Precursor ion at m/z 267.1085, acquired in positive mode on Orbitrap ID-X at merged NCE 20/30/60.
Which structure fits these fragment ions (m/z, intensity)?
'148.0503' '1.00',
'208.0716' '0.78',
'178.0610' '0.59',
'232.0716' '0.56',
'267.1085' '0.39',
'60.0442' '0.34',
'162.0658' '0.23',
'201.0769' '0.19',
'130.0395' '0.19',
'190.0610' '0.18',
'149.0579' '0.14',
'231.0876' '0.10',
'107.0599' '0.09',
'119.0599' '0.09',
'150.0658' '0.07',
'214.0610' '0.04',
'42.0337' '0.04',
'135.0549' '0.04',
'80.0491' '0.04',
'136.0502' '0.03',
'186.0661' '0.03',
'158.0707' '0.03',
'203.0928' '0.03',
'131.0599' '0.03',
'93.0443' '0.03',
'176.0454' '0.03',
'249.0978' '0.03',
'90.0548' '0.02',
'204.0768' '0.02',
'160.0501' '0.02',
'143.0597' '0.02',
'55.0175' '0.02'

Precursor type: [M+H]+
Anyone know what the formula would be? C11H14N4O4
Top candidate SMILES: O=c1nc[nH]c2c(C3NC(CO)C(O)C3O)c[nH]c12
Record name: Forodesine
